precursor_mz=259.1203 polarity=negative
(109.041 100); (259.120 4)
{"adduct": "[M-H]-", "candidate_formulas": "C13H16N4O2 (+1.0 ppm), C8H19F3N4S (-2.6 ppm), C8H17ClN8 (+4.3 ppm), C8H16F4N4O (+6.0 ppm); 11 CHNOPSFCl formulas within 10 ppm", "formula": "C13H16N4O2", "fragments": "109.041 C5H5N2O-", "smiles": "Cc1nn(C)c(C)c1CC(=O)Nc1cccnc1O", "instrument": "Bruker timsTOF Pro 2", "collision_energy": "stepped 20/40/60 eV", "ccs": "163.3"}
